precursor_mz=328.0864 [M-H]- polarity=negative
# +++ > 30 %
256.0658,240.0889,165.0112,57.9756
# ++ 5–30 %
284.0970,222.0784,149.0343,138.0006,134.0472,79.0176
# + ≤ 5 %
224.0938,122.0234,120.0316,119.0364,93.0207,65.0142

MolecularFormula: C15H15N5O2S. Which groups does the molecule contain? carboxylic acid, thioether, benzene ring, imidazole, pyrimidine. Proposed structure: CC(Sc1nc2c(N)ncnc2n1Cc1ccccc1)C(=O)O. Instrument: Orbitrap ID-X, MSn scans merged into one pseudo-MS2. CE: merged NCE 15/20/40/60.
